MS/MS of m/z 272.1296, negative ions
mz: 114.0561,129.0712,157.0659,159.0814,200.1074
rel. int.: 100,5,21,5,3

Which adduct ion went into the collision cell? [M-H]-. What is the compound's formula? C16H19NO3. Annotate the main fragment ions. 159.0814 C11H11O-, 157.0659 C11H9O-, 129.0712 C10H9-, 114.0561 C5H8NO2-. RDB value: 8. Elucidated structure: O=C(O)C1CCCN1C(=O)C1CCc2ccccc2C1. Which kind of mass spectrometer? Bruker timsTOF Pro 2. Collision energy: 40 eV. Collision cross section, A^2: 169.1.
